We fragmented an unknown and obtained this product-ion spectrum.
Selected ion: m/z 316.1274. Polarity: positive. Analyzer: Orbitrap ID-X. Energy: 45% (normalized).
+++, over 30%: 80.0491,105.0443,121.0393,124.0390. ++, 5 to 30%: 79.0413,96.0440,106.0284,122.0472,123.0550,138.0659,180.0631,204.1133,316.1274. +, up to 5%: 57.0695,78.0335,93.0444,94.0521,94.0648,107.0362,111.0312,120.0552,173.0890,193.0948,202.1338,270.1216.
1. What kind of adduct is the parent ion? [M+H]+
2. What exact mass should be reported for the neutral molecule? 315.1195
3. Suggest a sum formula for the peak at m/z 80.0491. C5H6N+
4. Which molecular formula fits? C14H16F3N3O2
5. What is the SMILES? CC(C)CC1=NN(C(=O)c2ccncc2)C(O)(C(F)(F)F)C1
